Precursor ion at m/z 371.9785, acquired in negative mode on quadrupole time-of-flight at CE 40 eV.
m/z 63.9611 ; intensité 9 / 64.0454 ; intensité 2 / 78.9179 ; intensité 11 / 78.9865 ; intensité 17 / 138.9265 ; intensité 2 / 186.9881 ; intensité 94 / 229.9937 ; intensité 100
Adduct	[M+Cl]-
Formula	C10H16BrN3O3S
Fragments	229.9937 C7H9BrN3O-; 186.9881 C6H8BrN2-; 78.9865 CH3O2S-; 78.9179 Br-; 63.9611 O2S-
Diagnostic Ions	78.9179 = bromide
Smiles	CC(C)c1n[nH]c(C(=O)NCCS(C)(=O)=O)c1Br
Name	4-bromo-N-(2-methanesulfonylethyl)-3-(propan-2-yl)-1H-pyrazole-5-carboxamide
